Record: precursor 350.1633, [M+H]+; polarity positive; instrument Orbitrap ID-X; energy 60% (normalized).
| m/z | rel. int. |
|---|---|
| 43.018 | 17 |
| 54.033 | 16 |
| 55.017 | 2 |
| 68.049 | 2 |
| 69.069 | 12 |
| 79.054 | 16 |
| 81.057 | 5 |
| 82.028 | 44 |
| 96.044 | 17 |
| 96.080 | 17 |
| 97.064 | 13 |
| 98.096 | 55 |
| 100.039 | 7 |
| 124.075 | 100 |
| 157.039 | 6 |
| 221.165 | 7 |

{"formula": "C18H24ClN3O2", "smiles": "CC(C)c1ocnc1CN1CCC(COc2ccncc2Cl)CC1"}
